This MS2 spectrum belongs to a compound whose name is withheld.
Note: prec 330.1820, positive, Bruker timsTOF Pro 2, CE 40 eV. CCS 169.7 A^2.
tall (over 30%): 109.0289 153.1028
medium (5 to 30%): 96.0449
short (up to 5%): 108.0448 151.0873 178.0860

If [M+H]+ is correct, the neutral compound is 330.1820 - 1.0073 = 329.1747 Da.
We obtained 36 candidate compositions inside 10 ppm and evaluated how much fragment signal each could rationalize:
C15H24FN3O4 -1.1 ppm, 97%
C18H23N3O3 +2.4 ppm, 97%
C12H24N7O2P +5.5 ppm, 100%
C11H20FN9O2 +7.1 ppm, 100%
C15H27N3O3S -7.9 ppm, 97%
Parsimony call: C18H23N3O3 (+2.4 ppm, RDBE 9) beats C12H24N7O2P, which covers the fragments equally but needs more heteroatom kinds.
With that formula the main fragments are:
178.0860 C10H12NO2+, loss of C8H12N2O
153.1028 C8H13N2O+, loss of C10H11NO2
151.0873 C8H11N2O+, loss of C10H13NO2
109.0289 C6H5O2+, loss of C12H19N3O
96.0449 C5H6NO+, loss of C13H18N2O2
So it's Cc1ccoc1C(=O)N1CCC(Oc2ccnc(CN(C)C)c2)C1, which fits C18H23N3O3.
